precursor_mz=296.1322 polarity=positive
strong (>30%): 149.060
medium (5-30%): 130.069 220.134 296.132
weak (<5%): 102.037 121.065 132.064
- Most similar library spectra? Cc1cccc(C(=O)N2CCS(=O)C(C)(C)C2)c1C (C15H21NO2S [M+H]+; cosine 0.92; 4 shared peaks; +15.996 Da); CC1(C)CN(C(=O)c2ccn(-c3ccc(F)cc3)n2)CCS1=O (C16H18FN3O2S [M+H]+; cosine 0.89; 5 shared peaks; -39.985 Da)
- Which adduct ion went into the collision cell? [M+H]+
- Monoisotopic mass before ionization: 295.1242
- Elemental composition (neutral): C15H21NO3S
- What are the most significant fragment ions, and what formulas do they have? 220.134 C13H18NO2+, 149.060 C9H9O2+, 130.069 C6H12NS+, 102.037 C4H8NS+
- What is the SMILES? O=C(c1ccc(C)c(OC)c1)N1CCS(=O)C(C)(C)C1
- Which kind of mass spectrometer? Bruker timsTOF Pro 2
- CE: 20 eV
- Collision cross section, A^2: 169.4
